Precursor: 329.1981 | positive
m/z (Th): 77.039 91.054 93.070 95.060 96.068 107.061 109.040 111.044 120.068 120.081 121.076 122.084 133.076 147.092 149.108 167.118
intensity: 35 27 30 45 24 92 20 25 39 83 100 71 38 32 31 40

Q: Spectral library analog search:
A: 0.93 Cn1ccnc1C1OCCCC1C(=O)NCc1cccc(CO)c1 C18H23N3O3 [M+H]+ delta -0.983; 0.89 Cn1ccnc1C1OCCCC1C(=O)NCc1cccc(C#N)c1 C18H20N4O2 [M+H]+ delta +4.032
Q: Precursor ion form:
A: [M+H]+
Q: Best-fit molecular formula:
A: C18H24N4O2
Q: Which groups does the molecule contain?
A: amide, pyridine, imidazole
Q: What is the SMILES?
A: Cc1cc(C)c(CNC(=O)C2CCCOC2c2nccn2C)cn1
Q: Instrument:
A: Bruker timsTOF Pro 2
Q: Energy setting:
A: 60 eV
Q: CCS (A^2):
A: 176.7
